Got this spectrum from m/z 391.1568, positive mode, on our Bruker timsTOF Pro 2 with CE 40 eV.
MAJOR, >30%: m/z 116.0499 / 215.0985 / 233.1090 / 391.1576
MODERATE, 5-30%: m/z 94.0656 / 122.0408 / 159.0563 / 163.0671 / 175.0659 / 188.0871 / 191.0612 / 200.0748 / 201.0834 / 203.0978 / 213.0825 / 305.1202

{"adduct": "[M+H]+", "formula": "C22H19FN4O2", "name": "(2S,3S)-N-[(3-cyanophenyl)methyl]-2-[1-(2-fluorophenyl)-1H-pyrazol-4-yl]oxolane-3-carboxamide", "smiles": "c1(CNC(=O)C2CCOC2c2cnn(-c3ccccc3F)c2)cccc(C#N)c1"}
